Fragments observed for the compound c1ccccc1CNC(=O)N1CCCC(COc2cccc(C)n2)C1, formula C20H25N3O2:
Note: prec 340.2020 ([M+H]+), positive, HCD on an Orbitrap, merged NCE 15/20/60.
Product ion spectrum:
strong (>30%): 44.049 231.149
medium (5-30%): 98.096 340.202
weak (<5%): 69.069 91.054
